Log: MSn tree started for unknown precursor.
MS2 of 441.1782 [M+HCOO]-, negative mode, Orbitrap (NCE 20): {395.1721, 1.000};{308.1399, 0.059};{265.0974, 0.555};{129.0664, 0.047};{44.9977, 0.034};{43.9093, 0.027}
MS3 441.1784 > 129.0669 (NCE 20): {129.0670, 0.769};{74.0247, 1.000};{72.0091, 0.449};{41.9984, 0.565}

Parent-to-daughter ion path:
C22H25N4O6- -(C17H16N2O4)-> C5H9N2O2-
formula	C21H24N4O4
smiles	Cc1ccc(C(=O)Nc2cccc(CNC(=O)N3CCOC(C(N)=O)C3)c2)cc1
